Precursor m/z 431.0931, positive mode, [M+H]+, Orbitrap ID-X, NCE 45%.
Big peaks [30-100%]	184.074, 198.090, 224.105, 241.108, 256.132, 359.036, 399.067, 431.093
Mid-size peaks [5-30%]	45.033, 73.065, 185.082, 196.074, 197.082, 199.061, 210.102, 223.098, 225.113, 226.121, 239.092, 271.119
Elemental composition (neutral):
C20H19ClN4O3S
For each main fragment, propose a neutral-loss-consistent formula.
399.067 C19H16ClN4O2S+, 359.036 C16H12ClN4O2S+, 241.108 C13H13N4O+
Which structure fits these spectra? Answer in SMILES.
O(C)CCCn1c(N)c(S(=O)(=O)c2ccc(Cl)cc2)c2nc3ccccc3nc21
